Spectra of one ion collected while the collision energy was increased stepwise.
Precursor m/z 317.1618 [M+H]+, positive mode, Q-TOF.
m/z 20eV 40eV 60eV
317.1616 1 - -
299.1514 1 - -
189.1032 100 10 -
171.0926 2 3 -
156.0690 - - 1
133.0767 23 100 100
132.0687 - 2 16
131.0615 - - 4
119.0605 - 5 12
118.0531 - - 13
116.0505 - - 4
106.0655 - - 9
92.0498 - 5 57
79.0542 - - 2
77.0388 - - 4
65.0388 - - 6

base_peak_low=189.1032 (C11H13N2O+); base_peak_high=133.0767 (C8H9N2+)
1. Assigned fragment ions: 189.1032 C11H13N2O+; 133.0767 C8H9N2+; 132.0687 C8H8N2+; 119.0605 C7H7N2+; 118.0531 C7H6N2+; 92.0498 C6H6N+
2. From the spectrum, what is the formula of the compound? C16H20N4O3
3. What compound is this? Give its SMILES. c1cccc2c1NC(=O)C(C)CN2Cc1nc(CCOC)no1
